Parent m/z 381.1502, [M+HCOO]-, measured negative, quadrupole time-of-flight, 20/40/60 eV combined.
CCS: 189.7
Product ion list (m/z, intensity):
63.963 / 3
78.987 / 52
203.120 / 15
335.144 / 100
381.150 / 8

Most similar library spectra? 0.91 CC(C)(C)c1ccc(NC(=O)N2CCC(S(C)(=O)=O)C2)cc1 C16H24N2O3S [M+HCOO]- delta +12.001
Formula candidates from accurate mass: C14H25FN2O4S (+0.3 ppm), C16H29ClO3S (-1.8 ppm), C14H23ClF2N4O (-2.5 ppm), C17H24N2O3S (+3.7 ppm), C14H20N6O4 (-7.8 ppm); 48 CHNOPSFCl formulas within 10 ppm
Based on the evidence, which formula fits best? C17H24N2O3S
Precursor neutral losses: CH2O2 (formic acid from the adduct) to 335.144
Proposed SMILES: C1c2ccccc2CC1(C)CNC(=O)N1CCC(S(C)(=O)=O)C1
